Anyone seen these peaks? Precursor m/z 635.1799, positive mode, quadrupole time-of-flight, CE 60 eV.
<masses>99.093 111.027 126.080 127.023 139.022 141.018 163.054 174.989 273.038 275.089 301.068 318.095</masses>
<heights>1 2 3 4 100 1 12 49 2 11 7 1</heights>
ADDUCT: [2M+H]+
NEUTRAL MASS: 317.0868
PRECURSOR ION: C24H39N6O6S4+
FRAGMENTS: 174.989 C6H7O2S2+
FORMULA: C12H19N3O3S2
RDBE: 5
GROUPS: sulfonamide, urea, thiophene
SMILES: Cc1cc(C)c(S(=O)(=O)N2CCCN(C(N)=O)CC2)s1
NAME: 4-[(3,5-dimethylthiophen-2-yl)sulfonyl]-1,4-diazepane-1-carboxamide
